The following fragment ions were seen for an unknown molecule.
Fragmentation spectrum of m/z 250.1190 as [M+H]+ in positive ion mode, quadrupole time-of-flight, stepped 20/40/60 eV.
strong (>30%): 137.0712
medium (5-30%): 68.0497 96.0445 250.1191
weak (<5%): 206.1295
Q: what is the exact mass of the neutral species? 249.1113. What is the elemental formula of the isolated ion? C12H16N3O3+. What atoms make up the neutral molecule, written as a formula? C12H15N3O3. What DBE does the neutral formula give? 7. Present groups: lactone, methoxy, tertiary amine, pyrimidine. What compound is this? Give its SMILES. COc1ncnc2c1CN(C1CCOC1=O)CC2.
